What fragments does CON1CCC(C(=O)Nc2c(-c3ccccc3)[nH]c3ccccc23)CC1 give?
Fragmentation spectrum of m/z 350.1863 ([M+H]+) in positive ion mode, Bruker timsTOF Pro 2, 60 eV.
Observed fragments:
major (> 30 %) | 82.0652 [C5H8N+] 104.0497 207.0921 [C14H11N2+] 208.1000 [C14H12N2+]
moderate (5–30 %) | 67.0416 [C4H5N+] 80.0495 [C5H6N+] 84.0806 [C5H10N+] 112.0761 [C6H10NO+] 131.0614 [C8H7N2+] 165.0703 180.0810 182.0962 192.0805 [C14H10N+] 193.0885 [C14H11N+] 206.0840 [C14H10N2+]
minor (≤ 5 %) | 69.0332 [C4H5O+] 77.0384 [C6H5+] 94.0655 [C6H8N+] 204.0819 219.0930 [C15H11N2+]
Ion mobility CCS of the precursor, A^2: 182.8
